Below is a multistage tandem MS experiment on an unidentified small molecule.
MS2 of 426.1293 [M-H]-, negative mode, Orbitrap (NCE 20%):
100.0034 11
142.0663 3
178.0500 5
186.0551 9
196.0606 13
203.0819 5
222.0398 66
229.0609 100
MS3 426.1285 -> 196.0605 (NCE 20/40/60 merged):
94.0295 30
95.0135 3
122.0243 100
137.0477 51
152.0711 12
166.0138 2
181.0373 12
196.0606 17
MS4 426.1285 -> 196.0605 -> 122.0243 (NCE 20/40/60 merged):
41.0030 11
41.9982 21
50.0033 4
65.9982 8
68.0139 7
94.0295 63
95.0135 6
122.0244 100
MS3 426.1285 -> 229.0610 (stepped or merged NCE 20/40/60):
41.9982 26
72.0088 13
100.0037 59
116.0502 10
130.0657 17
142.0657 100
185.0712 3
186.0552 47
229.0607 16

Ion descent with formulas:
C21H20N3O7- -(C12H10N2O3)-> C9H10NO4-
C21H20N3O7- -(C9H11NO4)-> C12H9N2O3-
FORMULA	C21H21N3O7
SMILES	COc1cc(NC(=O)NC(Cc2c[nH]c3ccccc23)C(=O)O)c(C(=O)O)cc1OC
